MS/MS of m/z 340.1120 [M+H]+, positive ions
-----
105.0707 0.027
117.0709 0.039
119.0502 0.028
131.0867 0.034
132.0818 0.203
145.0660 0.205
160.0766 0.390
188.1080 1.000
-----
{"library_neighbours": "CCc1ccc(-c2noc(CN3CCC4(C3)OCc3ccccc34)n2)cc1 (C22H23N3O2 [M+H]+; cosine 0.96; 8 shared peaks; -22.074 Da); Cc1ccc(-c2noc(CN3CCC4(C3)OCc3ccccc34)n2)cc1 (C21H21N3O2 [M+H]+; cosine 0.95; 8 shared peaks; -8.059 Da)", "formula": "C18H17N3O2S", "fragments": "188.1080 C12H14NO+, 160.0766 C10H10NO+, 145.0660 C10H9O+", "smiles": "c1ccc2c(c1)COC21CCN(Cc2nc(-c3ccsc3)no2)C1", "instrument": "Bruker timsTOF Pro 2", "collision_energy": "40 eV", "ccs": "184.8"}
